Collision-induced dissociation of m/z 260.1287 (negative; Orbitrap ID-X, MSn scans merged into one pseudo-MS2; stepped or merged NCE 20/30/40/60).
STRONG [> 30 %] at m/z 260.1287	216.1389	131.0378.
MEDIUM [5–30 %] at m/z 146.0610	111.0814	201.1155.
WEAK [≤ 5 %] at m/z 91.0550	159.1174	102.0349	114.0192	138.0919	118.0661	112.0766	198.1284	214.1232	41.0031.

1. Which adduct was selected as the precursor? [M-H]-
2. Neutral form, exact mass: 261.1365
3. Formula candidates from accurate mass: C10H20ClN5O (+1.3 ppm), C15H19NO3 (-2.0 ppm), C8H16FN7O2 (+3.9 ppm), C8H19N7OS (-4.6 ppm); 7 CHNOPSFCl formulas within 5 ppm
4. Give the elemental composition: C15H19NO3
5. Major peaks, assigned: 216.1389 C14H18NO-; 146.0610 C9H8NO-; 111.0814 C7H11O-
6. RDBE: 7
7. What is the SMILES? CN(CC(=O)O)C(=O)C1(c2ccccc2)CCCC1
